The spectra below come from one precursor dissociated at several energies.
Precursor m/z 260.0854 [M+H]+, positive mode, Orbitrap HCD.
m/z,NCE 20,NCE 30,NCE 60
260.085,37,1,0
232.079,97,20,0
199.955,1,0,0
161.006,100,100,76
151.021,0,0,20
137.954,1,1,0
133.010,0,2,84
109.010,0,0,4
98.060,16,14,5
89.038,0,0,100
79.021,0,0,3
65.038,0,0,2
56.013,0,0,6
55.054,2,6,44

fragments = 98.060 C5H8NO+; 89.038 C7H5+; 55.054 C4H7+
formula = C13H13N3OS
smiles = O=C(c1ccc(-c2csnn2)cc1)N1CCCC1
